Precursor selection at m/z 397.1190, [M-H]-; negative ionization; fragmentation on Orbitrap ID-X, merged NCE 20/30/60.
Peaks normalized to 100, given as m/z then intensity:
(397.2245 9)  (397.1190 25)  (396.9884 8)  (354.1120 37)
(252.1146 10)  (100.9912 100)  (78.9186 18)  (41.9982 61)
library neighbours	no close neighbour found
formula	C19H19ClN6O2
fragments	354.1120 C18H17ClN5O-, 252.1146 C15H14N3O-, 100.9912 C3H2ClN2-, 41.9982 CNO-
diagnostic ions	41.9982 = cyanate
smiles	Cn1ncc2c1CCN(C(=O)c1ccc(Cn3cc(Cl)cn3)cc1)C2C(N)=O
